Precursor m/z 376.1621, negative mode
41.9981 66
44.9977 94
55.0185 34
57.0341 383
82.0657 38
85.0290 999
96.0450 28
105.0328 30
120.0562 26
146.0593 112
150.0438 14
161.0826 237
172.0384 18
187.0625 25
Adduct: [M+HCOO]-
Formula: C16H21N5O3
Precursor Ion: C17H22N5O5-
Fragments: 161.0826 C8H9N4-; 85.0290 C4H5O2-; 57.0341 C3H5O-
Groups: urea; pyridine; morpholine; pyrazole
Smiles: Cn1nc(C)c2cc(NC(=O)N3CCOC4(CCOC4)C3)cnc21
Instrument: Orbitrap ID-X
Collision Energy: NCE 60%
